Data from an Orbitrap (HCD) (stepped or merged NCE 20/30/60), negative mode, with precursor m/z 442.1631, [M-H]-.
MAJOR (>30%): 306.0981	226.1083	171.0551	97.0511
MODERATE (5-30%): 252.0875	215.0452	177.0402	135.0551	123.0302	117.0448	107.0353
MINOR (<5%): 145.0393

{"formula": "C23H21N7O3", "smiles": "O=C(CC1NC(=O)c2ccccc2NC1=O)Nc1n[nH]c(CCc2c[nH]c3ccccc23)n1"}
